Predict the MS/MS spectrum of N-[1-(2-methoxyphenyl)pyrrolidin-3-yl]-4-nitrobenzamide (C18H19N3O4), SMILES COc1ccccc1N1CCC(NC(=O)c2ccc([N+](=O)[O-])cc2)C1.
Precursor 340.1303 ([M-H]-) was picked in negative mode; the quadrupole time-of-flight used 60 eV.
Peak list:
92.027 57
93.035 8 C6H5O-
118.030 9 C7H4NO-
120.045 3 C7H6NO-
122.025 100 C6H4NO2-
136.038 3
158.062 5 C10H8NO-
Collision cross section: 186.5
